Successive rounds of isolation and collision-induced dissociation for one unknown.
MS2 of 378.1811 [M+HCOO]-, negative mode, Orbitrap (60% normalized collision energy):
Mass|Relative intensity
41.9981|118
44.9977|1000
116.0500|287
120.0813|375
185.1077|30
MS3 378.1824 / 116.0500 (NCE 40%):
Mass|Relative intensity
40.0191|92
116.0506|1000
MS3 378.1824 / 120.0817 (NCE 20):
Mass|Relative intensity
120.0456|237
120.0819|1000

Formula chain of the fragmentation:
C22H24N3O3-, minus C14H18N2O3 gives C8H6N-
C22H24N3O3-, minus C14H14N2O3 gives C8H10N-
Formula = C21H23N3O
Smiles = CCc1ccc(NC(=O)N2CCCC2C(C#N)c2ccccc2)cc1
